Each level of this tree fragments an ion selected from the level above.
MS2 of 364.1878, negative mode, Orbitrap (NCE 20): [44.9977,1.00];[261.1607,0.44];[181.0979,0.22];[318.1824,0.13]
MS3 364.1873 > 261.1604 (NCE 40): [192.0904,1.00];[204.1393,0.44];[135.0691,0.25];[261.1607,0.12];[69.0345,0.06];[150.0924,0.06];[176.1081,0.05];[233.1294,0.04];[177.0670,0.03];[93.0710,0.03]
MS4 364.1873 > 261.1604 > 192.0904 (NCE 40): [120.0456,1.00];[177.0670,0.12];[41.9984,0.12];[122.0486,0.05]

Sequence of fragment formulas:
C18H26N3O5- -(C3H5NO3)-> C15H21N2O2- -(C5H9)-> C10H12N2O2-
Ion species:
[M+HCOO]-
Assigned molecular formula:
C17H25N3O3
In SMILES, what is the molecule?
CCc1cc(C(=O)N(CC(=O)NC)CC2CCC2)cn(C)c1=O
